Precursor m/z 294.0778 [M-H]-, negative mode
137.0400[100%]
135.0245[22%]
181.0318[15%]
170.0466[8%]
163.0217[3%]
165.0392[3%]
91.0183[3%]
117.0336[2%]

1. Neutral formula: C14H14FNO5
2. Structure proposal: O=C(O)C1COCCN1C(=O)C1Cc2cc(F)ccc2O1
3. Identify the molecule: 4-(5-fluoro-2,3-dihydro-1-benzofuran-2-carbonyl)morpholine-3-carboxylic acid
4. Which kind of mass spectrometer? Bruker timsTOF Pro 2
5. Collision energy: 40 eV
6. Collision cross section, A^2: 242.6
